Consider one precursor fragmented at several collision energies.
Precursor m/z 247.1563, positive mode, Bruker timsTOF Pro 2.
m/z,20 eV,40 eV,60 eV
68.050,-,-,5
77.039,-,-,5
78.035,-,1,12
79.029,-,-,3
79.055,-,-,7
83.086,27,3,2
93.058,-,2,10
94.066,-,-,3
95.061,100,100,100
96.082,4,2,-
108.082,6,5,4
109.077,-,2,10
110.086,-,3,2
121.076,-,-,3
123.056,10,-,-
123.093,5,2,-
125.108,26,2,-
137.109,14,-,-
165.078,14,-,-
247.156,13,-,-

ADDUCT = [M+H]+
FRAGMENTS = 165.078 C7H9N4O+, 137.109 C8H13N2+, 125.108 C7H13N2+, 123.056 C6H7N2O+, 109.077 C6H9N2+, 95.061 C5H7N2+, 83.086 C6H11+, 78.035 C5H4N+
FORMULA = C13H18N4O
SMILES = Cc1ccn(Cc2nc(C(C)C3(C)CC3)no2)n1
